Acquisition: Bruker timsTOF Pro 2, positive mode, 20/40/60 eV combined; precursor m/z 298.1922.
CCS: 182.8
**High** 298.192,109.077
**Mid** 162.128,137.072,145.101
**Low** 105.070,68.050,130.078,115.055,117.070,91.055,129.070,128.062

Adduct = [M+H]+
Formula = C18H23N3O
Groups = amide; benzene ring; pyrrolidine; pyrazole
Smiles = Cc1ccccc1C1CCN(C(=O)Cc2c(C)n[nH]c2C)C1
